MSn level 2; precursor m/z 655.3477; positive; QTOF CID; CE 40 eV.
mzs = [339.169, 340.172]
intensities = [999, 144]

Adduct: [2M+Na]+
Formula: C18H24N2O3
Precursor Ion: C36H48N4NaO6+
